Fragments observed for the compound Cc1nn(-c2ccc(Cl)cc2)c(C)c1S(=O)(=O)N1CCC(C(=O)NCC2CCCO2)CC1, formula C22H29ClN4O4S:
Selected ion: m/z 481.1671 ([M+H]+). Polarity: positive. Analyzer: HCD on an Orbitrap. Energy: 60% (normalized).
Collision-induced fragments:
MZ <- c(57.070, 67.054, 82.065, 85.065, 102.091, 140.026, 152.026, 152.107, 170.084, 195.149, 205.053, 269.014)
rel_int <- c(7, 15, 14, 29, 8, 14, 100, 15, 5, 7, 25, 68)
assignment <- c("C4H9+", "C5H7+", "C5H8N+", "C5H9O+", "C5H12NO+", NA, NA, "C9H14NO+", NA, "C11H19N2O+", "C11H10ClN2+", "C11H10ClN2O2S+")
